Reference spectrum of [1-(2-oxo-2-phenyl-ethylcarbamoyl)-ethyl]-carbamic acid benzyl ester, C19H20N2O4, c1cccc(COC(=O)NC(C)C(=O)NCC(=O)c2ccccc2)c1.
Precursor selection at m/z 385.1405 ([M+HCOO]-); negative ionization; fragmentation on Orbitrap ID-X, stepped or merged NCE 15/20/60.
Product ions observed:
41.9980 ... 207 (CNO-)
44.9977 ... 72 (CHO2-)
231.0775 ... 1000 (C12H11N2O3-)
